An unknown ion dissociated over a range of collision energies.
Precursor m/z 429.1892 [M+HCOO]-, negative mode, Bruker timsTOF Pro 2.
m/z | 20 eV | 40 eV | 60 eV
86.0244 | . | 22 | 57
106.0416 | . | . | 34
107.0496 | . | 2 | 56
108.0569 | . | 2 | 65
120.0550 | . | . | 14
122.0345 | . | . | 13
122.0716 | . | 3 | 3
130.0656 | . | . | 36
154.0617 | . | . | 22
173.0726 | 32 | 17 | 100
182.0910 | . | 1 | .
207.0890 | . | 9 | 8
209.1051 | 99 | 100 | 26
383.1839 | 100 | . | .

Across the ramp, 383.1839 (C19H23N6O3-) is the base peak at the low end and 173.0726 (C10H9N2O-) at the high end.
Question: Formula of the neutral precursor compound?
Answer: C19H24N6O3
Question: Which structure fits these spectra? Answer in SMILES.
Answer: Cc1ccc(-c2nnc(C(C)Nc3cnn(CC(=O)NCCO)c3)o2)cc1C
